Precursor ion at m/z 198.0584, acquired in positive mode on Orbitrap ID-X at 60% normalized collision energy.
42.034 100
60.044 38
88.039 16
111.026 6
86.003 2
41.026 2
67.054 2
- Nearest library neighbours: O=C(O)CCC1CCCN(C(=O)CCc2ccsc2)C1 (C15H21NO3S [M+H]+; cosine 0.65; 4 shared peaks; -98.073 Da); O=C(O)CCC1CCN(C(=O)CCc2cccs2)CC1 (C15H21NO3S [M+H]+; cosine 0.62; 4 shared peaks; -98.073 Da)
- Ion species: [M+H]+
- What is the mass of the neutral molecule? 197.0510
- Which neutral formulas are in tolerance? C9H11NO2S (+0.4 ppm), C7H5F2N5 (-0.9 ppm), C4H12ClN5S (+4.7 ppm)
- What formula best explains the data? C9H11NO2S
- Major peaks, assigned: 88.039 C3H6NO2+; 60.044 C2H6NO+; 42.034 C2H4N+
- Functional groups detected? carboxylic acid, tertiary amine, thiophene
- Resolved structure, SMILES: O=C(O)CN1CCc2sccc2C1
